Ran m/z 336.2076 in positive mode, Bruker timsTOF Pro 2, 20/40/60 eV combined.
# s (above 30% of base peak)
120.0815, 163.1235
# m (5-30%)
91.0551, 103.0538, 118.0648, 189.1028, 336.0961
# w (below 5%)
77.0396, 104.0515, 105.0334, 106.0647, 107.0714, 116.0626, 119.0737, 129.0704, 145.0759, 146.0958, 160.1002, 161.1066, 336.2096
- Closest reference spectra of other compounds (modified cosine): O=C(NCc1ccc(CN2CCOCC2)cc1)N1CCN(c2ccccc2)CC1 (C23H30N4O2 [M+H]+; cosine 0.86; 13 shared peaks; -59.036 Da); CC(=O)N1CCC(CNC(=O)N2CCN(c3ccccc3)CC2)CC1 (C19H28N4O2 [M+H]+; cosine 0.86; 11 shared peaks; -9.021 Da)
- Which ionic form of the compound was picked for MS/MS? [M+H]+
- Candidate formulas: C13H27ClFN7 (+0.8 ppm), C21H25N3O (+1.7 ppm), C16H31FNO3P (-6.7 ppm), C17H31ClFNO2 (-7.2 ppm); 19 CHNOPSFCl formulas within 10 ppm
- Chemical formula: C21H25N3O
- What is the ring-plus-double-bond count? 11
- Structure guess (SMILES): C1CN(C(=O)NCC2(c3ccccc3)CC2)CCN1c1ccccc1
- Compound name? 4-phenyl-N-[(1-phenylcyclopropyl)methyl]piperazine-1-carboxamide
